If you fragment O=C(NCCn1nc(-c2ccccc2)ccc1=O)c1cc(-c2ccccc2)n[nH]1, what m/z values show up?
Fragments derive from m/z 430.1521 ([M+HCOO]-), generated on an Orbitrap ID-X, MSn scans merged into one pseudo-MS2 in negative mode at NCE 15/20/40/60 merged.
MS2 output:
peak_mz	height	assignment
384.146	46.7	C22H18N5O2-
212.083	11.1	C12H10N3O-
186.067	11.7	C10H8N3O-
182.072	2.6	C11H8N3-
171.056	100.0	C10H7N2O-
143.061	10.9	C9H7N2-
41.998	11.3	CNO-
41.003	27.1	C2HO-
